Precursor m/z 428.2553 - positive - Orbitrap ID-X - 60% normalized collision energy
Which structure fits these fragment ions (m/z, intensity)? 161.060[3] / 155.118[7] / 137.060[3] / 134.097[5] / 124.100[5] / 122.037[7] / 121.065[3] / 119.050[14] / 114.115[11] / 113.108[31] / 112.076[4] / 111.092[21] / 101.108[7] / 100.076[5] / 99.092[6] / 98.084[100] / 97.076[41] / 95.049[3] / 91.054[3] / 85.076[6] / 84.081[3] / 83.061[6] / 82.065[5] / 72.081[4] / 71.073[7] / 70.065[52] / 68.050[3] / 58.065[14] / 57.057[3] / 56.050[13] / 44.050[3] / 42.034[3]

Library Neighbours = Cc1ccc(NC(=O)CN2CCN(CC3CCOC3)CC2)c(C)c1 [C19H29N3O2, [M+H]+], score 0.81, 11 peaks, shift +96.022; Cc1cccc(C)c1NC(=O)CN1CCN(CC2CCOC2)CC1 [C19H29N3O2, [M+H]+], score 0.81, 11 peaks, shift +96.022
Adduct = [M+H]+
Neutral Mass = 427.2471
Formula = C24H33N3O4
Fragments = 119.050 C8H7O+; 113.108 C6H13N2+; 111.092 C6H11N2+; 98.084 C5H10N2+; 97.076 C5H9N2+; 70.065 C4H8N+; 58.065 C3H8N+; 56.050 C3H6N+
Class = Anisoles
Smiles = COc1ccccc1OCC(O)CN1CCN(CC(=O)Nc2c(C)cccc2C)CC1
Name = ranolazine
